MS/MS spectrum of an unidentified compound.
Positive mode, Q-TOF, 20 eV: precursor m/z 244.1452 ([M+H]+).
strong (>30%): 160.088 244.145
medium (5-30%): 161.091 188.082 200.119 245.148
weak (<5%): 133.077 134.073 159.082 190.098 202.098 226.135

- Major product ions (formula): 200.119 C12H14N3+; 188.082 C10H10N3O+; 160.088 C9H10N3+
- Formula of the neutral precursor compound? C14H17N3O
- Translate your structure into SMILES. C1C(C2CC2)OCCN1c1nccc(C)c1C#N
